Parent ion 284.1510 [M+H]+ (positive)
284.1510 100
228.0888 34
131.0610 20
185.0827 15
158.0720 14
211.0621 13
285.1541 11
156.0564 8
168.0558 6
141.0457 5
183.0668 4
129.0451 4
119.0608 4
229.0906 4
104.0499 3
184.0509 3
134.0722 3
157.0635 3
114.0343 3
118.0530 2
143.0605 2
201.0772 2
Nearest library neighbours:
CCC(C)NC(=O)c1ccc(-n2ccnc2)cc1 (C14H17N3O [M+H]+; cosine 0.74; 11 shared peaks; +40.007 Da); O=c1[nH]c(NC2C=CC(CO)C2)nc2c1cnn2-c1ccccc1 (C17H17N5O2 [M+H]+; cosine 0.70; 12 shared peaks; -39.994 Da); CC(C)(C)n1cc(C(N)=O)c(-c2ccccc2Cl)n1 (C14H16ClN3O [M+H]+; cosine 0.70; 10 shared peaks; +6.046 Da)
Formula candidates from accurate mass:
C12H26FNOS2 (-0.9 ppm), C15H17N5O (+1.5 ppm), C15H25NS2 (+3.1 ppm); 17 CHNOPSFCl formulas within 10 ppm
Elemental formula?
C15H17N5O
Can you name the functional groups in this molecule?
amide; nitrile; benzene ring; pyrazole
Give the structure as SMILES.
CC(C)(C)NC(=O)c1ccc(-n2ncc(C#N)c2N)cc1
Which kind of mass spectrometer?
Bruker timsTOF Pro 2
Collision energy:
stepped 20/40/60 eV
CCS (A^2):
181.0
